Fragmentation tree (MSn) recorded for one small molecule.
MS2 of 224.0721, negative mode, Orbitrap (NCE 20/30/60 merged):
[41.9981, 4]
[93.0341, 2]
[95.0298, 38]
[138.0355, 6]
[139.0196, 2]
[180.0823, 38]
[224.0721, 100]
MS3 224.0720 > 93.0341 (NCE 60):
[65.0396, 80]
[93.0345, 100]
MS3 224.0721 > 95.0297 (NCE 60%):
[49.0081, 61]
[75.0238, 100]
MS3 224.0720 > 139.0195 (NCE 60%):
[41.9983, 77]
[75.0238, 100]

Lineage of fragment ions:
C11H11FNO3- -(C5H7NO3)-> C6H4F-
- Adduct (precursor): [M-H]-
- Molecular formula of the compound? C11H12FNO3
- What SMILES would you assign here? CC(C)(NC(=O)c1ccc(F)cc1)C(=O)O
